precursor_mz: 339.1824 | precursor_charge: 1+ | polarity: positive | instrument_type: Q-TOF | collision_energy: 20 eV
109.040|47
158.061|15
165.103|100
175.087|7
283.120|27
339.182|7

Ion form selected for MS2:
[M+H]+
Uncharged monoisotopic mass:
338.1743
PRECURSOR_FORMULA:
C19H23N4O2+
Top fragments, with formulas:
283.120 C15H15N4O2+, 165.103 C9H13N2O+, 109.040 C5H5N2O+
Q: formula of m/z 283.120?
C15H15N4O2+
What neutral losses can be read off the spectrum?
C4H8 (butene) to 283.120
From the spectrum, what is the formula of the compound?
C19H22N4O2
What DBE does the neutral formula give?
11
Contained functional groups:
amide, benzene ring, pyrazole
Inferred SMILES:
Cc1nn(C(C)(C)C)cc1C(=O)NCc1ncc(-c2ccccc2)o1
